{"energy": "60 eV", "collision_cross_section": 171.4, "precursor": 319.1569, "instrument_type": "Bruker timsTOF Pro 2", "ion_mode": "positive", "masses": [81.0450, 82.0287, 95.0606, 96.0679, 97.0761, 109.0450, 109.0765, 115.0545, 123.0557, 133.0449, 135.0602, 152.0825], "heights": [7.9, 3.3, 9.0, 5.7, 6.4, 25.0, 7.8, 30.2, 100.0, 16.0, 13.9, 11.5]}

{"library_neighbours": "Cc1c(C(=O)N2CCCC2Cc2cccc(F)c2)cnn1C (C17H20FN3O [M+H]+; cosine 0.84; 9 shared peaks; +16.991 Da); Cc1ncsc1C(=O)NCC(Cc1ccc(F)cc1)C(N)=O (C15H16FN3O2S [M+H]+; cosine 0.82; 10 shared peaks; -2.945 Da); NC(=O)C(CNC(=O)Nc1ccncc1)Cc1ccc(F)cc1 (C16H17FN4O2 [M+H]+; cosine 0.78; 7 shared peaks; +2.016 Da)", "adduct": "[M+H]+", "formula": "C16H19FN4O2", "diagnostic_ions": "109.0450 = fluorobenzyl", "smiles": "Cc1cc(C(=O)NCC(Cc2ccc(F)cc2)C(N)=O)n(C)n1"}
